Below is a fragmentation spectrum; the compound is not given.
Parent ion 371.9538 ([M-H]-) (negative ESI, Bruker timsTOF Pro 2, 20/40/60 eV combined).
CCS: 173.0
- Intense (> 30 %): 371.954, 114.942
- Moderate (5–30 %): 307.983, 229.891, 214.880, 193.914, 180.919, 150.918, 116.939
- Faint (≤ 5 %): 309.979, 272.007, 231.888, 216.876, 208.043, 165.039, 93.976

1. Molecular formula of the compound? C11H13Cl2NO5S2
2. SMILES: O=C(O)C(CC1CCOC1)NS(=O)(=O)c1cc(Cl)sc1Cl
